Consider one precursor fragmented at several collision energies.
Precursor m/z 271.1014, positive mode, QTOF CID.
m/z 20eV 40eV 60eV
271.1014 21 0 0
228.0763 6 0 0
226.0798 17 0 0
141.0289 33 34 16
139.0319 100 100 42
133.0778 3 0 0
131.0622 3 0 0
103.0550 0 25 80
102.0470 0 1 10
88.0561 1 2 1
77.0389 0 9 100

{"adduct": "[M+H]+", "fragments": "226.0798 C12H14ClFN+; 103.0550 C5H8FO+; 102.0470 C5H7FO+; 77.0389 C6H5+", "formula": "C13H16ClFN2O", "smiles": "Cc1ccc(CN2CC(F)CC2C(N)=O)cc1Cl"}
